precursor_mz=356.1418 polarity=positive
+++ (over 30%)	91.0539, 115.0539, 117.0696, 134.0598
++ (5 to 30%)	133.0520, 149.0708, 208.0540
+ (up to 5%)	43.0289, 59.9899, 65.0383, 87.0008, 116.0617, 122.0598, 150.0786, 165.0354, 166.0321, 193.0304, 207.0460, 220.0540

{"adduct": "[M+H]+", "formula": "C19H21N3O2S", "fragments": "117.0696 C9H9+, 115.0539 C9H7+, 91.0539 C7H7+", "diagnostic_ions": "91.0539 = benzyl/tropylium", "smiles": "COc1ccc(-c2nc(SCC(Cc3ccccc3)OC)n[nH]2)cc1", "instrument": "Orbitrap ID-X", "collision_energy": "60% (normalized)"}
